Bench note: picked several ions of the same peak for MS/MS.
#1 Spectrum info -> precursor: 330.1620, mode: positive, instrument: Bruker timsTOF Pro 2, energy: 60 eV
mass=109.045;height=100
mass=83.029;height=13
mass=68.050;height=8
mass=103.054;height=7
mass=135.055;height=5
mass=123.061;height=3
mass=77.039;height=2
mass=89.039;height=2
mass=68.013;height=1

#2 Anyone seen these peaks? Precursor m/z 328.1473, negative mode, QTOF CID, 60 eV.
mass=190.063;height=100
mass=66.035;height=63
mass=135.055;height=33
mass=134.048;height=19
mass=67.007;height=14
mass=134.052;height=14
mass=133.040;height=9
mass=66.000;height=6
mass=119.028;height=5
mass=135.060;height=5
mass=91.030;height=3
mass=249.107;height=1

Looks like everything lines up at 329.1547 from 330.1620 as [M+H]+; 329.1546 from 328.1473 as [M-H]- neutral.
- Provide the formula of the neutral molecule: C18H20FN3O2
- Which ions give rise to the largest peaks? from the [M-H]- precursor, 190.063 C9H8N3O2-; 135.055 C7H7N2O-; 134.052 C9H7F-; 134.048 C7H6N2O-; 133.040 C7H5N2O-
- Connectivity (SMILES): CC(C)(CNC(=O)c1cc(=O)[nH]c(C2CC2)n1)c1ccccc1F
